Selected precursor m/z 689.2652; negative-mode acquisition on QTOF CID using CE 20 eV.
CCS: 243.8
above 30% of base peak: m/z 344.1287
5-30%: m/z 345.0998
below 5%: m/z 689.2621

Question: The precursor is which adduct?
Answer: [2M-H]-
Question: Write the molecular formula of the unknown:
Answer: C14H23N3O5S
